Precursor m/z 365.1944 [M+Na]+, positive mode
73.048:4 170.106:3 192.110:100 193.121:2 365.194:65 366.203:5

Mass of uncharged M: 342.2056. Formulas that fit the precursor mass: C19H26N4O2 (-1.2 ppm), C11H28ClFN8O (-2.0 ppm), C13H28F2N4O4 (-7.8 ppm), C15H32ClFN2O3 (-9.8 ppm); 33 CHNOPSFCl formulas within 10 ppm. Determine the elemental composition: C19H26N4O2. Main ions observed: 192.110 C8H15N3NaO+. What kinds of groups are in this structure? urea; benzene ring; piperidine. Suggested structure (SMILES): O=C(NCc1ccc2c(c1)CCC2)N1CCC(N2CCNC2=O)CC1. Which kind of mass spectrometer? Bruker timsTOF Pro 2. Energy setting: 40 eV. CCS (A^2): 178.1.
